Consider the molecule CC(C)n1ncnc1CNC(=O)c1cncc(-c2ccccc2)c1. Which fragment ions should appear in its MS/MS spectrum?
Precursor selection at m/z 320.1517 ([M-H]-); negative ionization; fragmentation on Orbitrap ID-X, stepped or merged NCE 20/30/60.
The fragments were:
41.9981 = 16%
68.0249 = 4%
83.0609 = 18%
98.0355 = 9%
154.0658 = 9%
197.0713 = 15%
278.1046 = 54%
320.1519 = 100%
